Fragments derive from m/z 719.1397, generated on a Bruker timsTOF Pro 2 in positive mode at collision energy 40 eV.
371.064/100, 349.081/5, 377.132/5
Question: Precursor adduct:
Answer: [2M+Na]+
Question: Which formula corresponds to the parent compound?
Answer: C17H14F2N2O2S
Question: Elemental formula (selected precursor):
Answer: C34H28F4N4NaO4S2+
